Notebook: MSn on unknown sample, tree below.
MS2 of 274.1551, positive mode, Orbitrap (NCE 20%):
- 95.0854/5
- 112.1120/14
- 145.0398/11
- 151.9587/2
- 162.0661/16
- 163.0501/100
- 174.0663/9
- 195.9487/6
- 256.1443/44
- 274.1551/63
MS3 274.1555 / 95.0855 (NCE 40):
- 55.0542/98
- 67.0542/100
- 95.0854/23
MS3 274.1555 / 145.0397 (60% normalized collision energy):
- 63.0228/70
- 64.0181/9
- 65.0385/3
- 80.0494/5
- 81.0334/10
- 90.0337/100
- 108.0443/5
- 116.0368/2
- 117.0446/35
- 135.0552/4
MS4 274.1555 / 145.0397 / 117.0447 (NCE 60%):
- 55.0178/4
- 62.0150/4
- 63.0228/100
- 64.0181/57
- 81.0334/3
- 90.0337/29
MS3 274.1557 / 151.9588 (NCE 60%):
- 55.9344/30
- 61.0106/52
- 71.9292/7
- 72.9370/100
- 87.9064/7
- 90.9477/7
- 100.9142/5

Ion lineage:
C15H20N3O2+, minus C8H9N3O2 gives C7H11+
C15H20N3O2+, minus C7H15NO gives C8H5N2O+, minus CO gives C7H5N2+
- Which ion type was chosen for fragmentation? [M+H]+
- What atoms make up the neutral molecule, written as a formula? C15H19N3O2
- SMILES: O=C(NCC(O)C1CCCC1)c1cc2cccnc2[nH]1
